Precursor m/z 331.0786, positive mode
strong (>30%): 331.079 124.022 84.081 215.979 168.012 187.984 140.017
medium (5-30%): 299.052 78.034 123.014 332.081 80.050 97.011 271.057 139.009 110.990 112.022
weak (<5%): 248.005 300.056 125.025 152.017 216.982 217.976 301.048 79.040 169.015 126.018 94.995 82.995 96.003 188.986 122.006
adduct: [M+H]+
neutral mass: 330.0708
candidate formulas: C13H18N2O4S2 (+1.6 ppm), C10H16F2N2O6S (+4.9 ppm), C24H10O2 (+9.8 ppm); 91 CHNOPSFCl formulas within 10 ppm
formula: C13H18N2O4S2
precursor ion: C13H19N2O4S2+
fragments: 215.979 C7H6NO3S2+, 187.984 C6H6NO2S2+, 168.012 C7H6NO2S+, 124.022 C6H6NS+, 84.081 C5H10N+
smiles: O=C(CSc1ccc(S(=O)(=O)N2CCCCC2)cn1)OC
name: methyl 2-{[5-(piperidine-1-sulfonyl)pyridin-2-yl]sulfanyl}acetate
instrument: Bruker timsTOF Pro 2
collision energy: 20/40/60 eV combined
ccs: 175.3
